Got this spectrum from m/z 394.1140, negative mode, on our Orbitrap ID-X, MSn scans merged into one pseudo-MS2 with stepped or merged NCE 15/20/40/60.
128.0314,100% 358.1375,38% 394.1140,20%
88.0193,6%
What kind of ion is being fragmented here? [M+Cl]-. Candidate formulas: C19H19F2N3O2 (+0.2 ppm), C9H17F4N9O2 (+1.3 ppm), C14H22F5N3S (-2.4 ppm); 38 CHNOPSFCl formulas within 5 ppm. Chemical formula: C19H19F2N3O2. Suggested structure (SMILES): Cc1ccc(N2CC(CNC(=O)Nc3c(F)cccc3F)CC2=O)cc1.
